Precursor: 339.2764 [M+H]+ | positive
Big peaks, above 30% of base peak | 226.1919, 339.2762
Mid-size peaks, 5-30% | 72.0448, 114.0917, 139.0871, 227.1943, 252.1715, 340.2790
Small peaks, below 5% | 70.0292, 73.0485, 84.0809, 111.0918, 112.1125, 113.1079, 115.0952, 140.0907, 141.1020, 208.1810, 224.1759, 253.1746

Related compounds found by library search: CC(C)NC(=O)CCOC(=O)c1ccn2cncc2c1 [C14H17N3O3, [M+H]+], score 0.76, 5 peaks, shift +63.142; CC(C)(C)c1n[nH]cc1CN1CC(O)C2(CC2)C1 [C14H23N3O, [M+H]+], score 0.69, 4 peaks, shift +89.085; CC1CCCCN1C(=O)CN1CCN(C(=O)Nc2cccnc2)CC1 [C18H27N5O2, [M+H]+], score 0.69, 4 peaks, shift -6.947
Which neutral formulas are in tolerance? C11H34N10S (+0.8 ppm), C18H34N4O2 (+2.8 ppm), C13H35ClN8 (+5.3 ppm), C13H32F2N8 (-7.9 ppm), C23H34N2 (-9.1 ppm); 7 CHNOPSFCl formulas within 10 ppm
Composition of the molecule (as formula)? C18H34N4O2
Major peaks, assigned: 226.1919 C12H24N3O+, 114.0917 C6H12NO+, 72.0448 C3H6NO+
Connectivity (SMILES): CCN(C(=O)N1CCN(C(C)C(=O)N2CCCCC2)CC1)C(C)C
Which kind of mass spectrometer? Bruker timsTOF Pro 2
Energy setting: stepped 20/40/60 eV
CCS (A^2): 189.3
